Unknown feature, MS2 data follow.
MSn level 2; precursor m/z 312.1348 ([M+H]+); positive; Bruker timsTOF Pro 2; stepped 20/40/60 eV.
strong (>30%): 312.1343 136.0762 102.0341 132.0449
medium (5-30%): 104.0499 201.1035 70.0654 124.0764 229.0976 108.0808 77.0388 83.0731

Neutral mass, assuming [M+H]+: 312.1348 - 1.0073 = 311.1275 Da.
37 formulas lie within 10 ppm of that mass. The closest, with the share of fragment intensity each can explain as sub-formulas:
C17H17N3O3 +1.7 ppm, 100%
C12H18ClN7O +4.5 ppm, 100%
C11H18N7O2P +5.0 ppm, 100%
C10H14FN9O2 +6.7 ppm, 100%
C12H15F2N7O -9.9 ppm, 100%
Rather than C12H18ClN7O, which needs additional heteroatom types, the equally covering C17H17N3O3 is selected (+1.7 ppm, RDBE 11).
Proposed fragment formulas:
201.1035 C12H13N2O+, loss of C5H5NO2
136.0762 C8H10NO+, loss of C9H8N2O2
132.0449 C8H6NO+, loss of C9H12N2O2
124.0764 C7H10NO+, loss of C10H8N2O2
104.0499 C7H6N+, loss of C10H12N2O3
102.0341 C7H4N+, loss of C10H14N2O3
70.0654 C4H8N+, loss of C13H10N2O3; pyrrolinium (proline/pyrrolidine immonium)
Cleaved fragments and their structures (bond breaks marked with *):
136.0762 *CCCC(*)c1cc(C)no1
132.0449 *COc1cccc(C#N)c1
124.0764 *CCC(*)c1cc(C)no1
104.0499 *c1cccc(C#N)c1
The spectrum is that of 3-{2-[2-(3-methyl-1,2-oxazol-5-yl)pyrrolidin-1-yl]-2-oxoethoxy}benzonitrile, C17H17N3O3, SMILES Cc1cc(C2CCCN2C(=O)COc2cccc(C#N)c2)on1.
Stereochemical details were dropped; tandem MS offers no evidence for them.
